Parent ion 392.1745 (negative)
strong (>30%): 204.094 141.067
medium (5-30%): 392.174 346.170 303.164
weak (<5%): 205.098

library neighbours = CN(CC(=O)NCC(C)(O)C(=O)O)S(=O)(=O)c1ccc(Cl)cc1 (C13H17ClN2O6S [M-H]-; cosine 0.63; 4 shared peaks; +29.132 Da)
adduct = [M+HCOO]-
formula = C17H22FN5O2
precursor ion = C18H23FN5O4-
fragments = 346.170 C17H21FN5O2-, 303.164 C16H20FN4O-, 204.094 C11H11FN3-, 141.067 C6H9N2O2-
smiles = CCCC(NC(N)=O)C(=O)N1CCN(c2cccc(F)c2C#N)CC1
instrument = Bruker timsTOF Pro 2
collision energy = 20 eV
ccs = 189.6
